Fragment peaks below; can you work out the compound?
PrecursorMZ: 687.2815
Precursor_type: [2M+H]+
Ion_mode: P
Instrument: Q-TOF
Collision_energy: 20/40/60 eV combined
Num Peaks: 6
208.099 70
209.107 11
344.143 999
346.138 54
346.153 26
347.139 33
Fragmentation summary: 344.143 C18H22N3O2S+. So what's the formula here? C18H21N3O2S. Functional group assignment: sulfonamide, benzene ring, pyridine, imidazole. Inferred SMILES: CCN(CC)S(=O)(=O)c1ccc(-c2cn3ccc(C)cc3n2)cc1. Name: N,N-diethyl-4-{7-methylimidazo[1,2-a]pyridin-2-yl}benzene-1-sulfonamide.
